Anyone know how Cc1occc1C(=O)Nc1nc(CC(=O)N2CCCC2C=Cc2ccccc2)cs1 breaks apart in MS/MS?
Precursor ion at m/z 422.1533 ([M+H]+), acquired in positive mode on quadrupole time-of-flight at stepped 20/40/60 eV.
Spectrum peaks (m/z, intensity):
strong (>30%): 109.029 [C6H5O2+] 422.154 [C23H24N3O3S+]
medium (5-30%): 91.055 [C7H7+] 115.055 [C9H7+] 129.071 [C10H9+] 221.038 249.033 [C11H9N2O3S+] 318.091 [C15H16N3O3S+]
weak (<5%): 70.066 [C4H8N+] 157.102 [C12H13+] 266.059 [C11H12N3O3S+]
